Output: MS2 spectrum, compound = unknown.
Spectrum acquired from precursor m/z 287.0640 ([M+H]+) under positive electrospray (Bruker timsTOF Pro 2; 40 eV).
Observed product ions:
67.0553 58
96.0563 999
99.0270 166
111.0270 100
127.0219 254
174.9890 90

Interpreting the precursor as [M+H]+ gives M = 287.0640 - 1.0073, i.e. 286.0567 Da.
Accurate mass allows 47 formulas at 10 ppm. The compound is C10H14N4O2S2 (+3.2 ppm, 6 rings plus double bonds).
Which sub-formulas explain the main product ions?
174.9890 C6H7O2S2+, loss of C4H8N4
111.0270 C6H7S+, loss of C4H8N4O2S
99.0270 C5H7S+, loss of C5H8N4O2S
96.0563 C4H6N3+, loss of C6H9NO2S2
Fragments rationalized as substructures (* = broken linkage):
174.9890 *S(=O)(=O)c1cc(C)c(C)s1
111.0270 *c1cc(C)c(C)s1
96.0563 *C(C)c1nc[nH]n1
These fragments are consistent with 4,5-dimethyl-N-[1-(1H-1,2,4-triazol-3-yl)ethyl]thiophene-2-sulfonamide, C10H14N4O2S2 (Cc1cc(S(=O)(=O)NC(C)c2nc[nH]n2)sc1C).
